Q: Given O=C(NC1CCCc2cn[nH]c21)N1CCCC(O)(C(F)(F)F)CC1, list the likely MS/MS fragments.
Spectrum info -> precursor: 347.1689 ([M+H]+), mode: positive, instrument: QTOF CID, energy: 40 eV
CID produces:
LARGE: 121.0765 | MEDIUM: 184.0948 166.0842 94.0656 | SMALL: 210.0742 146.0778 227.1002
CCS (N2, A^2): 176.7
